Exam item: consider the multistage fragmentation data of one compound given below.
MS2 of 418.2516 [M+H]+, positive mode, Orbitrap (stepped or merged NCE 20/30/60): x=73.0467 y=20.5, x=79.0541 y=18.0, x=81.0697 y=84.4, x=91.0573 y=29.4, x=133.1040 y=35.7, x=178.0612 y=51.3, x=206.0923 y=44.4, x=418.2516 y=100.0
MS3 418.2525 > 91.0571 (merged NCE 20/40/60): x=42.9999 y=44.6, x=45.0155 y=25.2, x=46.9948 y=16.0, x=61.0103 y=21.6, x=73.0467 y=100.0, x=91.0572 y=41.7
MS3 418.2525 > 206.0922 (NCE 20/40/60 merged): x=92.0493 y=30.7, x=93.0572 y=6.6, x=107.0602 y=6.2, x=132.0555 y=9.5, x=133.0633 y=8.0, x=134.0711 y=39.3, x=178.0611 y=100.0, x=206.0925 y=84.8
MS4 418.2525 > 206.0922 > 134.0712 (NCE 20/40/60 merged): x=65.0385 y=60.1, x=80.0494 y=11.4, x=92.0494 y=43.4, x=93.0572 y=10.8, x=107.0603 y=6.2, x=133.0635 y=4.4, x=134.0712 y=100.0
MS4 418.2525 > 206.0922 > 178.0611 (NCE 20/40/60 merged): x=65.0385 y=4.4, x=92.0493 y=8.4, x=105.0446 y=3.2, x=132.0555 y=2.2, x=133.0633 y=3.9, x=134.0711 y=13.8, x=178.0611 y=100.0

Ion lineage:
C22H36N3O3Si+ -(C12H24OSi)-> C10H12N3O2+ -(C3H4O2)-> C7H8N3+
C22H36N3O3Si+ -(C12H24OSi)-> C10H12N3O2+ -(C2H4)-> C8H8N3O2+
What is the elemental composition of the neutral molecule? C22H35N3O3Si. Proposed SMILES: CCOC(=O)c1ccc2c(c1)nc(N)n2C1CCC(O[Si](C)(C)C(C)(C)C)CC1.
